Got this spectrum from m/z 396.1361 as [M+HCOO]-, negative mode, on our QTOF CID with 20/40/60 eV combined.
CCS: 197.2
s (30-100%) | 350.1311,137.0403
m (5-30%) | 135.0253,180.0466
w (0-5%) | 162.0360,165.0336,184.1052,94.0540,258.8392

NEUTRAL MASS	351.1383
FORMULA	C20H18FN3O2
PRECURSOR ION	C21H19FN3O4-
SMILES	O=C(NCc1cnn(Cc2ccccc2)c1)C1Cc2cc(F)ccc2O1
